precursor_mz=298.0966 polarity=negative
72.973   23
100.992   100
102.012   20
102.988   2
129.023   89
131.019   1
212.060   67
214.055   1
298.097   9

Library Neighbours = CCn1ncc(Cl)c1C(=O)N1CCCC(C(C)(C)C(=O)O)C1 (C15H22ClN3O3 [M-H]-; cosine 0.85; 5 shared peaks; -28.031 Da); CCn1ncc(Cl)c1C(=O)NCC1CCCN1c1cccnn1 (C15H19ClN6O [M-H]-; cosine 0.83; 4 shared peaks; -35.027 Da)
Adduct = [M-H]-
Candidate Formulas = C13H18ClN3O3 (+0.7 ppm), C8H15F2N5O5 (-0.8 ppm), C9H16F3N5OS (+3.7 ppm); 33 CHNOPSFCl formulas within 10 ppm
Formula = C13H18ClN3O3
Smiles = CCn1ncc(Cl)c1C(=O)N(CC(C)C(=O)O)C1CC1
Instrument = Bruker timsTOF Pro 2
Collision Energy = stepped 20/40/60 eV
Ccs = 165.3
